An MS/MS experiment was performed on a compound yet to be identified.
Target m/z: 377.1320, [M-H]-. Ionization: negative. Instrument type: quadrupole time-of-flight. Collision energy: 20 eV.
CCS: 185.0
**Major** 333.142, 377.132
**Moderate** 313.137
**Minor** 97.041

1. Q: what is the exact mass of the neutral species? 378.1391
2. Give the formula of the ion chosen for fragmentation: C19H19F2N2O4-
3. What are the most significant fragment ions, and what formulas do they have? 333.142 C18H19F2N2O2-; 97.041 C4H5N2O-
4. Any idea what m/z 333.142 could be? C18H19F2N2O2-
5. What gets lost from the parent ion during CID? CO2 (carbon dioxide) to 333.142
6. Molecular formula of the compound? C19H20F2N2O4
7. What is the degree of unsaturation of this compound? 10
8. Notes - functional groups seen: carboxylic acid, alcohol, tertiary amine, benzene ring, piperidine, pyrrolidine, aryl fluoride
9. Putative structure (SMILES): O=C(O)c1coc(CN2C3CCC2CC(O)(Cc2ccc(F)cc2F)C3)n1
